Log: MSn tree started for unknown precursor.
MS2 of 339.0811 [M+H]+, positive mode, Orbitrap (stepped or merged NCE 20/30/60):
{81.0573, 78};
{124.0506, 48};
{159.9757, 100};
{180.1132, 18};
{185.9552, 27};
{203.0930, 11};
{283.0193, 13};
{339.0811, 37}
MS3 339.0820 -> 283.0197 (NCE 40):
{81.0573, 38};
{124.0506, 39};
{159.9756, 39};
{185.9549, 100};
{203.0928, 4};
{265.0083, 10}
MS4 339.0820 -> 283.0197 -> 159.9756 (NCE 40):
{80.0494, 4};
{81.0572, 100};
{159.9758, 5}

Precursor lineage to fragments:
C14H20BrN4O+ -(C4H8)-> C10H12BrN4O+ -(C5H5N3O)-> C5H7BrN+
FORMULA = C14H19BrN4O
SMILES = CCC(C)n1nc(NC(=O)c2cc(Br)cn2C)cc1C
NAME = 4-bromo-N-[1-(butan-2-yl)-5-methyl-1H-pyrazol-3-yl]-1-methyl-1H-pyrrole-2-carboxamide
